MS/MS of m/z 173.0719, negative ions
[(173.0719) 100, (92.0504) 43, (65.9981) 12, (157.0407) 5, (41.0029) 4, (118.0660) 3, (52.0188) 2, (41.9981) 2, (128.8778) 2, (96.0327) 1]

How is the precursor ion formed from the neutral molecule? [M-H]-
What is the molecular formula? C10H10N2O
Which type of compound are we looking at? Organoheterocyclic compounds > Azolines > Pyrazolines
Structure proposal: CC1=NN(c2ccccc2)C(=O)C1
Compound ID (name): edaravone
Instrument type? Orbitrap ID-X, MSn scans merged into one pseudo-MS2
CE: merged NCE 20/40/45/60
